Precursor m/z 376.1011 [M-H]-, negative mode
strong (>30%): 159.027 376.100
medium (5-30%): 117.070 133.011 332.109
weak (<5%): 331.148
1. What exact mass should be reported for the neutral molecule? 377.1086
2. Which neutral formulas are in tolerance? C20H21F2NS2 (+0.1 ppm), C22H19NO3S (-0.5 ppm), C15H13F6N5 (+2.3 ppm), C18H18F2N3O2P (-5.6 ppm), C11H19N7O6S (-9.0 ppm); 119 CHNOPSFCl formulas within 10 ppm
3. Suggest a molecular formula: C22H19NO3S
4. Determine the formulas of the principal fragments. 332.109 C21H18NOS-; 159.027 C10H7S-; 117.070 C9H9-
5. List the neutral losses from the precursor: CO2 (carbon dioxide) to 332.109
6. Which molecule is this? (3S,4R)-4-phenyl-1-(3-phenylthiophene-2-carbonyl)pyrrolidine-3-carboxylic acid
7. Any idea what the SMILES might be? O=C(O)C1CN(C(=O)c2sccc2-c2ccccc2)CC1c1ccccc1
8. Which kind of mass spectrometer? Bruker timsTOF Pro 2
9. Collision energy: stepped 20/40/60 eV
10. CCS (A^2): 200.4
